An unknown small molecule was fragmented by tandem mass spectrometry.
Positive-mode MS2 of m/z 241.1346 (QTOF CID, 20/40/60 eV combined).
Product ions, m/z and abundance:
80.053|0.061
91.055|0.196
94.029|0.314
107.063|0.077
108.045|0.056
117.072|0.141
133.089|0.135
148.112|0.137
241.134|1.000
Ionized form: [M+H-CH3OH]+. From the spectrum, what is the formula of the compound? C16H20N2O2. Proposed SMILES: c1ccc(CC(COC)N(C)C(=O)c2ccc[nH]2)cc1.
